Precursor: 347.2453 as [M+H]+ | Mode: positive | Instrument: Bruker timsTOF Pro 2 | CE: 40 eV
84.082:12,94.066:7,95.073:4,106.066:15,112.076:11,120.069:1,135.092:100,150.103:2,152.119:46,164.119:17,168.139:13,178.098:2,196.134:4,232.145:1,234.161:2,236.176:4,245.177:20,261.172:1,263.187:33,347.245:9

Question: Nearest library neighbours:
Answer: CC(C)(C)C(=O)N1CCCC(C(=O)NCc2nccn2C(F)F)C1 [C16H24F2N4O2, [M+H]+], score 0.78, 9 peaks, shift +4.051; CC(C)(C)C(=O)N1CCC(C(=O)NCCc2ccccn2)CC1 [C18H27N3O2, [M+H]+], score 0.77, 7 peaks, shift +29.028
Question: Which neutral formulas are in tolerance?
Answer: C16H31FN4O3 (0.0 ppm), C19H30N4O2 (+3.3 ppm), C14H30F4N4O (+7.1 ppm), C16H31F5N2 (-7.8 ppm); 15 CHNOPSFCl formulas within 10 ppm
Question: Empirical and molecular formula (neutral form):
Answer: C19H30N4O2
Question: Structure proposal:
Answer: C1C(C(=O)NCc2cccc(N(C)C)n2)CCCN1C(=O)C(C)(C)C
Question: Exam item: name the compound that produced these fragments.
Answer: N-{[6-(dimethylamino)pyridin-2-yl]methyl}-1-(2,2-dimethylpropanoyl)piperidine-3-carboxamide
